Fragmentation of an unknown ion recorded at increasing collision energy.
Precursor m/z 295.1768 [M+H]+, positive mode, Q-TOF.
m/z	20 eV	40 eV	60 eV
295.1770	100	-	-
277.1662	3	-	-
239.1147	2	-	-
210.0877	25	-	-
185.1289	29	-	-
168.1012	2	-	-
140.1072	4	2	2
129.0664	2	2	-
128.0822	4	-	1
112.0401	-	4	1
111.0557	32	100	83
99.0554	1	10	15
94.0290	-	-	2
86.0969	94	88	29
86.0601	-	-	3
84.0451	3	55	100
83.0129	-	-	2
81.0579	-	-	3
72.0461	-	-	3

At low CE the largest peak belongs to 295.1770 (C14H23N4O3+); by high CE, 84.0451 (C4H6NO+) is largest.
formula	C14H22N4O3
smiles	Cc1noc(CCNC(=O)C2CC(=O)N(CC(C)C)C2)n1
